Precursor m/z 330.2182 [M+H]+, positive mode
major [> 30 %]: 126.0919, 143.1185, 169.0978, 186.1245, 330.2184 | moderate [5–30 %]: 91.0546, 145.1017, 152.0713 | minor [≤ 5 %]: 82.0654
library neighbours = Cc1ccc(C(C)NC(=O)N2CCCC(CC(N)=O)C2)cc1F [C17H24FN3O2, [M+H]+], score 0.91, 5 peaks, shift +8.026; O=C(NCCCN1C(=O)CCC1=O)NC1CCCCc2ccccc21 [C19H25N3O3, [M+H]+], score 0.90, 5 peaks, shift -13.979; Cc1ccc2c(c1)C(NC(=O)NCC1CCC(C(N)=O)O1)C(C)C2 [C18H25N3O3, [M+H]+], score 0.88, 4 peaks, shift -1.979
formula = C19H27N3O2
fragments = 186.1245 C8H16N3O2+, 169.0978 C8H13N2O2+, 152.0713 C8H10NO2+, 145.1017 C11H13+, 143.1185 C7H15N2O+, 126.0919 C7H12NO+, 91.0546 C7H7+
smiles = NC(=O)CC1CCN(C(=O)NC(Cc2ccccc2)C2CC2)CC1
instrument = Bruker timsTOF Pro 2
collision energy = 20 eV
ccs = 178.2
